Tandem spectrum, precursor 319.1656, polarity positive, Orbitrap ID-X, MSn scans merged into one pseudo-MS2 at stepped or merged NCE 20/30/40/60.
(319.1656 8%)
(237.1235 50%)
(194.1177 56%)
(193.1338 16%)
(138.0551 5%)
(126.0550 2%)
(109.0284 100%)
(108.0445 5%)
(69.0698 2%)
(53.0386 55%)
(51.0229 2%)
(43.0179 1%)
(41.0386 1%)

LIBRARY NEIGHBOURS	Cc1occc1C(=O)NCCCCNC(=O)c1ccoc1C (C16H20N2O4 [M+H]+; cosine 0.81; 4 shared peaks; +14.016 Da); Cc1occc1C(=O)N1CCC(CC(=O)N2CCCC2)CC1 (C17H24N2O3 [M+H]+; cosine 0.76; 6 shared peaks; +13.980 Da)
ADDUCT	[M+H]+
CANDIDATE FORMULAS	C17H22N2O4 (+1.2 ppm), C20H21F3 (-3.8 ppm), C11H23N6O3P (+4.4 ppm); 17 CHNOPSFCl formulas within 5 ppm
FORMULA	C17H22N2O4
PRECURSOR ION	C17H23N2O4+
SMILES	Cc1ccc(C(=O)NCC(C)(C)CNC(=O)c2ccc(C)o2)o1
